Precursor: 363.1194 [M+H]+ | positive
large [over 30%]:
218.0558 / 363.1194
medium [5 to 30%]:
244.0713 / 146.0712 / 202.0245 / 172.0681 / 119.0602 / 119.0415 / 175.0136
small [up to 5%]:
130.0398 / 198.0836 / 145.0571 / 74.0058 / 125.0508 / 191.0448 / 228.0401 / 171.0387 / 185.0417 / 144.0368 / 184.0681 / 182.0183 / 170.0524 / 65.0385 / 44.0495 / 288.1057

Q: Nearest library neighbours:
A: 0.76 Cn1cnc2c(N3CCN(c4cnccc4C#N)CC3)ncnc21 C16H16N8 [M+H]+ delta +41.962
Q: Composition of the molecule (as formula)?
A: C16H16F2N6S
Q: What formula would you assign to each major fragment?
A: 244.0713 C10H12F2N3S+; 218.0558 C8H10F2N3S+; 202.0245 C7H6F2N3S+; 175.0136 C6H5F2N2S+; 172.0681 C7H8F2N3+; 146.0712 C8H8N3+; 130.0398 C7H4N3+; 119.0602 C7H7N2+
Q: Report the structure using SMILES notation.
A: CSc1nc(C(F)F)cc(N2CCN(c3ccc(C#N)nc3)CC2)n1
Q: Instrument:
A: Orbitrap ID-X, MSn scans merged into one pseudo-MS2
Q: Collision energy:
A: merged NCE 20/40/45/60
